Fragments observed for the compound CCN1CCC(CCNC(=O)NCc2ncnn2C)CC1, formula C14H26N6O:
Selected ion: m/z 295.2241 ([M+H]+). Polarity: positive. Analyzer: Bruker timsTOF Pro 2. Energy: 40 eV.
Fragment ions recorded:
tall [>30%]: m/z 84.0555 [C3H6N3+] / 96.0560 [C4H6N3+] / 113.0825 [C4H9N4+] / 183.1495 [C10H19N2O+]
medium [5-30%]: m/z 139.0618 [C5H7N4O+] / 140.1437 [C9H18N+]
short [<5%]: m/z 112.1120 [C7H14N+]
Ion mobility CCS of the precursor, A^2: 164.5
